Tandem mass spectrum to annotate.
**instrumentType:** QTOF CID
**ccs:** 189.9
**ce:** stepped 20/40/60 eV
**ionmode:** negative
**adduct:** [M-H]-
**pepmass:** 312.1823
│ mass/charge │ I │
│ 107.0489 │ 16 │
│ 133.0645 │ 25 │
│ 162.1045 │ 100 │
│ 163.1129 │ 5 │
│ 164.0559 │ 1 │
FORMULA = C17H23N5O
SMILES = Cc1ccc(CNC(=O)Nc2ccc(N3CCCC3)nc2)n1C
